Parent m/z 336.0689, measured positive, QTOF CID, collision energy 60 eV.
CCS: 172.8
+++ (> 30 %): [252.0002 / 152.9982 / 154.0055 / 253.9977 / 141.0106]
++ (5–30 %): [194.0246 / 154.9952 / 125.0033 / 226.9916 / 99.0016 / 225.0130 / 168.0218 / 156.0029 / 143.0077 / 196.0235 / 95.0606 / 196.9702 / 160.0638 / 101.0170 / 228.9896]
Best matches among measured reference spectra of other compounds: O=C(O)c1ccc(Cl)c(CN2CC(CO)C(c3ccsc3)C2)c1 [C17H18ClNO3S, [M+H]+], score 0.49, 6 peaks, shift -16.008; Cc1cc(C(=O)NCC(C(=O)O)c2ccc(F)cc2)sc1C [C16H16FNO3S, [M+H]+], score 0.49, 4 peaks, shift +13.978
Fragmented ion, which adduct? [M+H]+
Monoisotopic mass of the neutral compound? 335.0608
Write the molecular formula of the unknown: C14H14ClN5OS
Composition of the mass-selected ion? C14H15ClN5OS+
Annotate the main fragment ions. 252.0002 C10H7ClN3OS+, 226.9916 C8H6ClN3OS+, 141.0106 C7H6ClO+, 99.0016 C3H3N2S+, 95.0606 C5H7N2+
Tentative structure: COc1ccc(Cl)cc1-c1nnc(SCCn2cccn2)[nH]1
